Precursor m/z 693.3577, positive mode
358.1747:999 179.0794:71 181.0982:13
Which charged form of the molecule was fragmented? [2M+Na]+. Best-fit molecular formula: C17H25N3O4. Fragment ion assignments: 358.1747 C17H25N3NaO4+, 179.0794 C7H12N2NaO2+. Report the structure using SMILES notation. COc1cccc(NC(=O)C(C)N(C)CC(=O)N2CCOCC2)c1. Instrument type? Bruker timsTOF Pro 2. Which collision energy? 60 eV. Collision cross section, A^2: 260.1.
